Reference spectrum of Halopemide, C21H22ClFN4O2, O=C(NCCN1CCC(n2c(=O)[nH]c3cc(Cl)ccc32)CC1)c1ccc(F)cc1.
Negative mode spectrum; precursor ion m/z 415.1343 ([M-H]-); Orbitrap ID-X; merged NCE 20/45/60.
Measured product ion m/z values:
<pre>
{"mz": 131.025, "int": 0.039}
{"mz": 165.994, "int": 0.152}
{"mz": 167.001, "int": 0.888}
{"mz": 193.017, "int": 0.021}
{"mz": 250.075, "int": 0.201}
{"mz": 415.133, "int": 1.000}
</pre>
